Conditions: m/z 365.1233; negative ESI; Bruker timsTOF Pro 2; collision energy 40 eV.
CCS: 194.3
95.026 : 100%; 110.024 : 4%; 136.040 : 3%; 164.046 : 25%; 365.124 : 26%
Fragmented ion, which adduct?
[M-H]-
Exact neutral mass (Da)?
366.1304
Possible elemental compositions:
C17H17F3N4O2 (+0.6 ppm), C19H23FO4S (+1.3 ppm), C17H29Cl2O2P (+6.4 ppm), C15H16F6N4 (+7.3 ppm), C14H27ClF3O3P (-8.9 ppm); 99 CHNOPSFCl formulas within 10 ppm
Which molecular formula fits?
C17H17F3N4O2
What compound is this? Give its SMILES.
O=C(NC1CCN(Cc2ccc(C(F)(F)F)cc2)C1)c1ccc(=O)[nH]n1
